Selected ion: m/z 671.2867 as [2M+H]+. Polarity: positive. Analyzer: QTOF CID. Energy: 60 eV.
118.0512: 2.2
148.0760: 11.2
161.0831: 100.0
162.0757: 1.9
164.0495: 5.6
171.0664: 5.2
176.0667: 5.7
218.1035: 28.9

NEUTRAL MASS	335.1382
FORMULA	C18H17N5O2
RDBE	13
GROUPS	amide; benzene ring
SMILES	O=C(Cc1ccccc1)NCC(=O)Nc1ccc(-c2nnc[nH]2)cc1
